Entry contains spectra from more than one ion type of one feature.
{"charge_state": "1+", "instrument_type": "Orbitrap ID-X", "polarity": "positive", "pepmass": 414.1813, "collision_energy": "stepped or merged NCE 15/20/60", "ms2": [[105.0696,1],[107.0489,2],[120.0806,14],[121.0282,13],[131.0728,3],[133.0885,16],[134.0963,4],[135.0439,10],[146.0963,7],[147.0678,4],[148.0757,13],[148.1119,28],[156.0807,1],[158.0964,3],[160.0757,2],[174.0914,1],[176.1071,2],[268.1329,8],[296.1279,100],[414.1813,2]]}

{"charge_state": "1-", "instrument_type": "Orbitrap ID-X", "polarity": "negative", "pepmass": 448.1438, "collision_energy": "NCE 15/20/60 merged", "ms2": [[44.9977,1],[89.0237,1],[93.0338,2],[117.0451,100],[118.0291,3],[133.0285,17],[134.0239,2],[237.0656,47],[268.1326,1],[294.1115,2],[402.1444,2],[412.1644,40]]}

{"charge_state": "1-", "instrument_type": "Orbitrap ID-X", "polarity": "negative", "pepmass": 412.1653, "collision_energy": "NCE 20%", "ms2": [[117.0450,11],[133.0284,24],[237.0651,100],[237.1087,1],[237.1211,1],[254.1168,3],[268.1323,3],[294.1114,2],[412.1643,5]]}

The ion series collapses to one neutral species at 413.1740 from 414.1813 as [M+H]+; 413.1744 from 448.1438 as [M+Cl]-; 413.1726 from 412.1653 as [M-H]-.
{"formula": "C25H23N3O3", "fragments": "from the [M-H]- precursor, 237.0651 C14H9N2O2-, 117.0450 C7H5N2-", "smiles": "CCc1cccc(C)c1NC(=O)COc1ccccc1C(=O)Nc1ccc(C#N)cc1"}
